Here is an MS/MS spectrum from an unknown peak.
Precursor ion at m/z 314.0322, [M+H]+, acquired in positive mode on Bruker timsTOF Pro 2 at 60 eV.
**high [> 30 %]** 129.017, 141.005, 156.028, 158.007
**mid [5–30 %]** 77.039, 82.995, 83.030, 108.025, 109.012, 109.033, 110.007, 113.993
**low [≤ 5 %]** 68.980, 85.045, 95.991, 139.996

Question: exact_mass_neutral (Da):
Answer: 313.0243
Question: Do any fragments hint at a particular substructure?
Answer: 77.039 = phenyl
Question: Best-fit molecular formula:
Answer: C13H12FNO3S2
Question: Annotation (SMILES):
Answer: CS(=O)c1ccc(NS(=O)(=O)c2ccccc2)cc1F
